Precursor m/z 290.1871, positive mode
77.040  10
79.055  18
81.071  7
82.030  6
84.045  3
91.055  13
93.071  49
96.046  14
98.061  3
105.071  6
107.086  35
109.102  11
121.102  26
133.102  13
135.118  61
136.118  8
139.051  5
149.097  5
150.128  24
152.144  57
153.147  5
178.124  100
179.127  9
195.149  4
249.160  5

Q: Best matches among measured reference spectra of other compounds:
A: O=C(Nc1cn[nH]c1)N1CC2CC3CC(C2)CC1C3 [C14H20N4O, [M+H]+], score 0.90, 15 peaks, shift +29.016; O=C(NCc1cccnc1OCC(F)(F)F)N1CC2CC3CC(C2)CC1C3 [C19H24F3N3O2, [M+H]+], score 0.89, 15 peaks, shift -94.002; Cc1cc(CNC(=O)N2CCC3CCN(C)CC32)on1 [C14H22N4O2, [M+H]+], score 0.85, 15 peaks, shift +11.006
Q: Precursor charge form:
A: [M+H]+
Q: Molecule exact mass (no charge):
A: 289.1790
Q: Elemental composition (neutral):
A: C16H23N3O2
Q: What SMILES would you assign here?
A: Cc1cc(CNC(=O)N2CC3C4CCC(CC4)C3C2)on1
Q: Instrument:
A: Bruker timsTOF Pro 2
Q: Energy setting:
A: 40 eV
Q: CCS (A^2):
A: 172.4
